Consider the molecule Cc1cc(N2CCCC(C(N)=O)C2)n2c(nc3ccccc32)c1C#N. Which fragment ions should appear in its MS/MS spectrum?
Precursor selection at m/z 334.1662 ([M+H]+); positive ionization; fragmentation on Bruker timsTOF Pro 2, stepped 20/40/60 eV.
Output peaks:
low abundance (<5%)	112.077; 196.087; 207.080; 222.091; 224.090; 246.091
less abundant (5-30%)	195.080; 208.087; 223.098; 235.098; 261.114
abundant (>30%)	334.167
CCS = 178.5
